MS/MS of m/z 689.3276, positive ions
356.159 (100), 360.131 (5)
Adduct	[2M+Na]+
Formula	C17H23N3O4
Fragments	356.159 C17H23N3NaO4+
Instrument	Bruker timsTOF Pro 2
Collision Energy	40 eV
Ccs	261.0
